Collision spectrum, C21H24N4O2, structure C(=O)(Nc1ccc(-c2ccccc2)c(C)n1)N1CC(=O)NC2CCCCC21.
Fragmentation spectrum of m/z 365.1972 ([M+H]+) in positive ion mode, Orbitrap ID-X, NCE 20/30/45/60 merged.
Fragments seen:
81.0698:6; 98.0963:6; 110.0964:3; 127.1229:7; 141.0698:11; 153.1022:6; 155.1178:3; 167.0731:9; 168.0808:28; 169.0648:3; 185.1074:3; 186.0914:10; 211.0866:100; 365.1969:34.
